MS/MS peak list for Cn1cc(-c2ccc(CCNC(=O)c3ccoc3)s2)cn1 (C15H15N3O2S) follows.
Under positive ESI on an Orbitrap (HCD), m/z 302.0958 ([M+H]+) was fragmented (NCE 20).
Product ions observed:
mass_to_charge = [62.018, 95.013, 112.039, 179.064, 191.064, 285.069, 302.095];
height = [9, 20, 2, 2, 100, 2, 81];
assignment = ["", "C5H3O2+", "C5H6NO2+", "C9H11N2S+", "C10H11N2S+", "C15H13N2O2S+", "C15H16N3O2S+"]
